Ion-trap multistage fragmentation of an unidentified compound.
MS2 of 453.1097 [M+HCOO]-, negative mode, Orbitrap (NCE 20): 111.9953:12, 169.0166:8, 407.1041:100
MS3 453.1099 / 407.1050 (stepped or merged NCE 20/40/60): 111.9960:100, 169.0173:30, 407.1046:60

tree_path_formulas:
C20H23Cl2N4O4-, minus CH2O2 gives C19H21Cl2N4O2-
{"formula": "C19H22Cl2N4O2", "smiles": "CC(C)CC(CN(C)C(=O)c1ccncc1Cl)NC(=O)c1ccncc1Cl"}
